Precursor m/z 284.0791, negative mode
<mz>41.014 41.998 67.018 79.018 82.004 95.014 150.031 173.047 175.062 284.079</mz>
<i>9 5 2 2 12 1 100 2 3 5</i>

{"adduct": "[M-H]-", "candidate_formulas": "C12H19Cl2F2N (+0.4 ppm), C13H11N5O3 (+0.7 ppm), C11H13F2N5S (+1.4 ppm), C7H17Cl2N7O (-2.8 ppm), C10H12FN5O4 (-3.4 ppm); 12 CHNOPSFCl formulas within 5 ppm", "formula": "C13H11N5O3", "diagnostic_ions": "41.998 = cyanate", "smiles": "O=C(NCc1ccccn1)Nc1nnc(-c2ccco2)o1", "instrument": "Orbitrap ID-X", "collision_energy": "merged NCE 20/30/60"}
